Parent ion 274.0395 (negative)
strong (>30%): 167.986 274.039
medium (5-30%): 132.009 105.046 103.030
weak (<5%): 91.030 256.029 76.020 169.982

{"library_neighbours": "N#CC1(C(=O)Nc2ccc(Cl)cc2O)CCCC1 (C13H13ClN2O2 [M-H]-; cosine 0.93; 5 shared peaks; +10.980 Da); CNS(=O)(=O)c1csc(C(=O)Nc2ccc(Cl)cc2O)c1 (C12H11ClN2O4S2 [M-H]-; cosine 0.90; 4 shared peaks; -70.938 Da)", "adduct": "[M-H]-", "candidate_formulas": "C9H11FN3O4P (-1.3 ppm), C13H10ClN3O2 (+2.3 ppm), C7H14FNO7S (-2.6 ppm), C7H10F4N3O2P (+7.6 ppm); 37 CHNOPSFCl formulas within 10 ppm", "formula": "C13H10ClN3O2", "smiles": "Cn1cc(C#N)cc1C(=O)Nc1ccc(Cl)cc1O", "instrument": "Bruker timsTOF Pro 2", "collision_energy": "stepped 20/40/60 eV", "ccs": "158.8"}
